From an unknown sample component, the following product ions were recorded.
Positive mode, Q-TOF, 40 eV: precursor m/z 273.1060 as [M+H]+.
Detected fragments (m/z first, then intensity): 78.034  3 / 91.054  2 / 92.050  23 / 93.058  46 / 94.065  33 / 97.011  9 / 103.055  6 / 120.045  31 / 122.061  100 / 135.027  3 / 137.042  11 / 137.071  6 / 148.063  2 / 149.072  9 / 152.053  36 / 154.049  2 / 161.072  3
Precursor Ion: C15H17N2OS+
Formula: C15H16N2OS
Rdbe: 9
Groups: amide, pyridine, pyrrolidine, thiophene
Smiles: Cc1ccc(C(=O)N2CCCC2c2ccsc2)cn1
